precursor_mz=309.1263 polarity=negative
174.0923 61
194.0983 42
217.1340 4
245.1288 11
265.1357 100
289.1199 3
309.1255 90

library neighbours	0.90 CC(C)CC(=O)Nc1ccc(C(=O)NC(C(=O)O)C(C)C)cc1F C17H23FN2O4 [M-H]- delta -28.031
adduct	[M-H]-
candidate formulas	C16H23O4P (+0.6 ppm), C15H19FN2O4 (+2.2 ppm), C12H24Cl2N4O (+2.8 ppm); 37 CHNOPSFCl formulas within 10 ppm
formula	C15H19FN2O4
neutral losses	FH (hydrogen fluoride) to 289.1199; CO2 (carbon dioxide) to 265.1357
smiles	Fc1cc(C(=O)NC(C)C(=O)O)ccc1NC(=O)CC(C)C
name	(2S)-2-{[3-fluoro-4-(3-methylbutanamido)phenyl]formamido}propanoic acid
instrument	Bruker timsTOF Pro 2
collision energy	20 eV
ccs	186.4
